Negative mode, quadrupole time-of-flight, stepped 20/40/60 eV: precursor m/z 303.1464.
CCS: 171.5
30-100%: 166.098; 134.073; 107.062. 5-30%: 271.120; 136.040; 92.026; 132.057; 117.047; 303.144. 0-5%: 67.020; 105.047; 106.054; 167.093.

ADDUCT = [M-H]-
FORMULA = C15H20N4O3
SMILES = COC1CC(c2ncc[nH]2)N(C(=O)Cc2c(C)noc2C)C1
NAME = 2-(3,5-dimethyl-1,2-oxazol-4-yl)-1-[(4R)-2-(1H-imidazol-2-yl)-4-methoxypyrrolidin-1-yl]ethan-1-one
